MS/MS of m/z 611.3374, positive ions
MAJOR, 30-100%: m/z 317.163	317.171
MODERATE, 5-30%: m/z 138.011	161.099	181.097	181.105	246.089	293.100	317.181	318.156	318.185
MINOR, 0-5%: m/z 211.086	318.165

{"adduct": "[2M+Na]+", "neutral_mass": "294.1732", "formula": "C19H22N2O", "fragments": "317.163 C19H22N2NaO+; 246.089 C15H13NNaO+", "smiles": "O=C(NCC1CC1)NC(Cc1ccccc1)c1ccccc1", "instrument": "Bruker timsTOF Pro 2", "collision_energy": "60 eV", "ccs": "254.3"}
